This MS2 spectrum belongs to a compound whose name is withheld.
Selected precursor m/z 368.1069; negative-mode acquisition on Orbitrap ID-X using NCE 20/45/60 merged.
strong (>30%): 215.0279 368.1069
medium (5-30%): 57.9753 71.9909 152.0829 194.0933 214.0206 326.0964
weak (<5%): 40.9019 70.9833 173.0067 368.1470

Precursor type [M-H]-; M(neutral) = 368.1069 + 1.0073 = 369.1142 Da.
Elemental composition C19H19N3O3S (-1.5 ppm, RDBE 12), picked from 52 formulas within 5 ppm.
Assign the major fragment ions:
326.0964 C17H16N3O2S-, loss of ketene (C2H2O)
215.0279 C11H7N2OS-, loss of C8H11NO2
214.0206 C11H6N2OS-, loss of C8H12NO2
Substructure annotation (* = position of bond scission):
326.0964 *N1CCC(C(=O)Nc2nc(-c3cc4ccccc4o3)cs2)CC1
215.0279 *Nc1nc(-c2cc3ccccc3o2)cs1
214.0206 *Nc1nc(-c2cc3ccccc3o2)cs1
All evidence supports C19H19N3O3S with the connectivity CC(=O)N1CCC(C(=O)Nc2nc(-c3cc4ccccc4o3)cs2)CC1.
